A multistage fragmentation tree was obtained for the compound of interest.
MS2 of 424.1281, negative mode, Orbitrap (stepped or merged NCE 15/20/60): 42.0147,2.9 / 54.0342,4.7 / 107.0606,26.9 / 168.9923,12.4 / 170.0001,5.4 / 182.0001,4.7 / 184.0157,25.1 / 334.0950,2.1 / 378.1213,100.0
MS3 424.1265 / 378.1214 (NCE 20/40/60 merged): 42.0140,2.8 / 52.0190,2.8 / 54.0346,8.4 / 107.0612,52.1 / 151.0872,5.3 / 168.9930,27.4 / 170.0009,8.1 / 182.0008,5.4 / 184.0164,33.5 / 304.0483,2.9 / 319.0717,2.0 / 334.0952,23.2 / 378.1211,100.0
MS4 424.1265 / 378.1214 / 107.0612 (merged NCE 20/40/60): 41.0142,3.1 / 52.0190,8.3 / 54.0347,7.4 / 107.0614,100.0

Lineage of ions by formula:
C19H23ClN3O6-, minus CH2O2 gives C18H21ClN3O4-, minus C12H14ClNO4 gives C6H7N2-
{"adduct": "[M+HCOO]-", "formula": "C18H22ClN3O4", "smiles": "COc1cc(CNC(=O)c2n[nH]c3c2CC(C)OC3C)cc(Cl)c1OC"}
